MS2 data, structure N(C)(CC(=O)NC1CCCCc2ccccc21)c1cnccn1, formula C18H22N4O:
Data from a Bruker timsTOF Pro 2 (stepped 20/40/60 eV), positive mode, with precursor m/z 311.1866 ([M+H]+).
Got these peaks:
311.1870|100 (C18H23N4O+)
167.0930|8 (C7H11N4O+)
150.0666|36 (C7H8N3O+)
145.1016|43 (C11H13+)
143.0862|4 (C11H11+)
130.0780|9 (C10H10+)
129.0702|4 (C10H9+)
123.0557|3
122.0716|29 (C6H8N3+)
117.0703|22 (C9H9+)
115.0546|7 (C9H7+)
108.0560|5 (C5H6N3+)
105.0704|8 (C8H9+)
95.0607|7 (C5H7N2+)
91.0546|12 (C7H7+)
81.0451|6 (C4H5N2+)
